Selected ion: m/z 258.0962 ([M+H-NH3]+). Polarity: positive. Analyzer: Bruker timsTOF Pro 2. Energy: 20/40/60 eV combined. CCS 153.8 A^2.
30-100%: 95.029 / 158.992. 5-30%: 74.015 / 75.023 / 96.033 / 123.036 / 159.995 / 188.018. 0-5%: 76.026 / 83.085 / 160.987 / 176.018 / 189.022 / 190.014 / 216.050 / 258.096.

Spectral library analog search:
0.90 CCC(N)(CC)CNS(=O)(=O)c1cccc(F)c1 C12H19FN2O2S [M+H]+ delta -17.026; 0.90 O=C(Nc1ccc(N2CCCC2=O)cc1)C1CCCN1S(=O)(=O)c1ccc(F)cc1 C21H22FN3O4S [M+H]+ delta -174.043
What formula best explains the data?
C12H19FN2O2S
Notes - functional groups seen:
primary amine, sulfonamide, benzene ring, aryl fluoride
Resolved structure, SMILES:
CCC(N)(CC)CNS(=O)(=O)c1ccc(F)cc1
